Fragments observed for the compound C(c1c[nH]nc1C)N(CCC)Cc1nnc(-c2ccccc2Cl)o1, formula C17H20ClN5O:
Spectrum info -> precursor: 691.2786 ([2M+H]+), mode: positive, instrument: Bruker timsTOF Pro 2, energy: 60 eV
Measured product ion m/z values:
72.0813 69 C4H10N+
95.0612 999 C5H7N2+
137.0159 20
166.1347 36 C9H16N3+
181.0121 86
181.0164 117 C8H6ClN2O+
252.0898 44 C12H15ClN3O+
252.1013 22
CCS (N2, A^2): 251.8
